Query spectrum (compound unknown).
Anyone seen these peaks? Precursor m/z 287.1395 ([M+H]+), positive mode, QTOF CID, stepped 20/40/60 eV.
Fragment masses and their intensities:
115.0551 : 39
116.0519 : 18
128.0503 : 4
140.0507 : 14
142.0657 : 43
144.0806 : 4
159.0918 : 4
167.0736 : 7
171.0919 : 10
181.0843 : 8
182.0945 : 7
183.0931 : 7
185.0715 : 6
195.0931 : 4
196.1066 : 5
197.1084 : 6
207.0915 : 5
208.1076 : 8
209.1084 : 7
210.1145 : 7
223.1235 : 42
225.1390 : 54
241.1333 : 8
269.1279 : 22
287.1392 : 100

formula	C16H18N2O3
smiles	CC1(C(=O)O)CCN(c2nc3ccccc3cc2CO)C1
